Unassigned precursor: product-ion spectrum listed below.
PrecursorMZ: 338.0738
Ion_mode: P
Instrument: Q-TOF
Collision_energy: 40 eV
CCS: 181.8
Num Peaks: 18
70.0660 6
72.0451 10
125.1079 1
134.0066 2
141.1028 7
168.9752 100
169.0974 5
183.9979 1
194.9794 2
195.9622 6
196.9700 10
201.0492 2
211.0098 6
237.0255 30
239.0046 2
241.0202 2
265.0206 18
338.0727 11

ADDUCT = [M+H]+
NEUTRAL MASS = 337.0652
PRECURSOR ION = C15H17ClN3O2S+
FRAGMENTS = 265.0206 C12H10ClN2OS+; 237.0255 C11H10ClN2S+; 196.9700 C8H4ClNOS+
DIAGNOSTIC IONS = 70.0660 = pyrrolinium (proline/pyrrolidine immonium)
FORMULA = C15H16ClN3O2S
RDBE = 9
GROUPS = amide, pyridine, pyrrolidine, thiophene, aryl chloride
SMILES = CN(C)C(=O)C1CCCN1C(=O)c1cc2c(Cl)cncc2s1
